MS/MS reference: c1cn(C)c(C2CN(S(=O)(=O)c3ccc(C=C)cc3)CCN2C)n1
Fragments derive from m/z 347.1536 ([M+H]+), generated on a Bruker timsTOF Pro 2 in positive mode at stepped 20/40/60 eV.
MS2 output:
82.0535 (66), 83.0613 (800), 96.0691 (31), 97.0767 (999), 98.0840 (317), 136.0880 (28), 265.1013 (627), 347.1543 (471)
